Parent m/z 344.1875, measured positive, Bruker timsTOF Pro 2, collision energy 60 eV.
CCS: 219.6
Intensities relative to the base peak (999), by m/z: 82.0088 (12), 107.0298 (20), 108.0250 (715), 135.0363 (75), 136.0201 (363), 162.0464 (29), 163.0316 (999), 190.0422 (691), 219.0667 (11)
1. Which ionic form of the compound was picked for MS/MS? [M+H]+
2. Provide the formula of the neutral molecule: C18H22FN5O
3. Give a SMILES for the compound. c1ncn(-c2ccc(C(=O)N3CCC4(CCNCC4)CC3)cc2F)n1
4. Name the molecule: 3-[3-fluoro-4-(1H-1,2,4-triazol-1-yl)benzoyl]-3,9-diazaspiro[5.5]undecane
